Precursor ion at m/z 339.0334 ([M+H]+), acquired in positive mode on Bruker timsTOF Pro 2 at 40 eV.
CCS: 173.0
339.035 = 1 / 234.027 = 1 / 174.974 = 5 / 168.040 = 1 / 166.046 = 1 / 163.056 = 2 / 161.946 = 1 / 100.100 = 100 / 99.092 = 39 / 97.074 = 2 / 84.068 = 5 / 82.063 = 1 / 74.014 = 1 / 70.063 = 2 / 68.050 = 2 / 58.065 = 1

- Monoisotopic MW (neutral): 338.0259
- Which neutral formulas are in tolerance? C12H16Cl2N2O3S (+0.8 ppm), C9H9F6N2O3P (+1.9 ppm), C11H11FO11 (-7.1 ppm), C8H20ClN2O4PS2 (-8.7 ppm); 126 CHNOPSFCl formulas within 10 ppm
- What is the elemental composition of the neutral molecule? C12H16Cl2N2O3S
- Please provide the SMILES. COc1cc(Cl)c(S(=O)(=O)N2CCN(C)CC2)cc1Cl
